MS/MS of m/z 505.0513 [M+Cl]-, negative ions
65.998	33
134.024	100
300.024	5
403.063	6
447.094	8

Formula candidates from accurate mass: C20H12F6N4O3 (+1.1 ppm), C18H17F3N6O2S2 (+2.7 ppm), C16H20ClN8O3PS (+2.9 ppm), C12H26Cl2FN6O4PS (-3.4 ppm), C15H30Cl2FN2O3PS2 (+4.8 ppm); 225 CHNOPSFCl formulas within 5 ppm
Which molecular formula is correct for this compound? C20H12F6N4O3
What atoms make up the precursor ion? C20H12ClF6N4O3-
Which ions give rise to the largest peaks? 403.063 C16H9F6N4O2-; 134.024 C7H4NO2-; 65.998 C3NO-
Q: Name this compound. Ceapin-A7
Identify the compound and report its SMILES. O=C(Nc1cnn(Cc2ccc(C(F)(F)F)cc2C(F)(F)F)c1)c1cc(-c2ccco2)on1
MS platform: Orbitrap ID-X
CE: NCE 15/20/60 merged
